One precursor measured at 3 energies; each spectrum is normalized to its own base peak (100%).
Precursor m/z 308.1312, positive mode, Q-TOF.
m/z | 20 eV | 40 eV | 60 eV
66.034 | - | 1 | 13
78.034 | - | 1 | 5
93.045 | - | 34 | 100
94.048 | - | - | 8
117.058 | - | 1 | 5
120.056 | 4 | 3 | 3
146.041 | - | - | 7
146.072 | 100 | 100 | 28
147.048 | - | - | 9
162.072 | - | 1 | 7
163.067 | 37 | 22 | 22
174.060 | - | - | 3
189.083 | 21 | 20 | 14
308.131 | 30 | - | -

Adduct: [M+H]+
Fragments: 189.083 C11H10FN2+; 163.067 C9H8FN2+; 146.072 C8H8N3+
Formula: C17H14FN5
Smiles: CC(Nc1ccnc2cc(F)ccc12)c1nnc2ccccn12
